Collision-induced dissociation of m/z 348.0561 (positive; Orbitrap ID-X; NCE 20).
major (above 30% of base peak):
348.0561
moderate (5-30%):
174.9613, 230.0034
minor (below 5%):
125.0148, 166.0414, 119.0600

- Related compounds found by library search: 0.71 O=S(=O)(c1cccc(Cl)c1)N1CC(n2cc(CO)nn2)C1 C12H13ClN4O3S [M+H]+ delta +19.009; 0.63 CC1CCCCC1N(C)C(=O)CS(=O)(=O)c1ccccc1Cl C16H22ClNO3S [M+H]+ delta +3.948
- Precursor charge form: [M+H]+
- What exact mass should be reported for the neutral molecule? 347.0495
- Assigned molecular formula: C16H14ClN3O2S
- For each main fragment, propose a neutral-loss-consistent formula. 230.0034 C9H9ClNO2S+, 174.9613 C6H4ClO2S+
- Sum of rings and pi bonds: 11
- Top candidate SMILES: O=S(=O)(c1ccccc1Cl)N1CC(n2cnc3ccccc32)C1
